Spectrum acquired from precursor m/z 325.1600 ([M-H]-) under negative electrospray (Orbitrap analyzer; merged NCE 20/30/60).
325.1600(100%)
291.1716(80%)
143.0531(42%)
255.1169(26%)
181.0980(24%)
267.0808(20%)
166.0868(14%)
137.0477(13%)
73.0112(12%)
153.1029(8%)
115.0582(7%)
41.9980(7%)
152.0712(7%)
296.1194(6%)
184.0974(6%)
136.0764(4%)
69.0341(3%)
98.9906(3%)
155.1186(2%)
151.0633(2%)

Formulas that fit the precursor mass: C16H24ClFN4 (-0.2 ppm), C24H22O (+0.6 ppm), C16H26N2O3S (+2.6 ppm), C14H28F2N2S2 (+3.3 ppm), C13H25ClF2N4O (-3.7 ppm); 18 CHNOPSFCl formulas within 5 ppm
Which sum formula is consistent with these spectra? C16H26N2O3S
Top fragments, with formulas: 291.1716 C16H23N2O3-, 267.0808 C12H15N2O3S-, 255.1169 C12H19N2O2S-, 181.0980 C9H13N2O2-, 166.0868 C9H12NO2-, 143.0531 C7H11OS-, 137.0477 C7H7NO2-, 73.0112 C3H5S-
Which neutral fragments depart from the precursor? H2S (hydrogen sulfide) to 291.1716
Functional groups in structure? amide, imide, thioether
Putative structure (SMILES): CCC1SC(CC)C(=O)N(CC(=O)NC2CCCCC2)C1=O
